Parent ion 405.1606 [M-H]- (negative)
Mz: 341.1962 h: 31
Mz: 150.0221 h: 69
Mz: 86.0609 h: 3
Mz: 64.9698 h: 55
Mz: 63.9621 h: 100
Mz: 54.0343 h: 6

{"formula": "C19H26N4O4S", "fragments": "64.9698 HO2S-; 63.9621 O2S-; 54.0343 C3H4N-", "smiles": "CCCc1cc(C(=O)Nc2ccc(CS(=O)(=O)N3CCOCC3)cc2)n(C)n1", "instrument": "Orbitrap ID-X, MSn scans merged into one pseudo-MS2", "collision_energy": "stepped or merged NCE 15/20/40/60"}
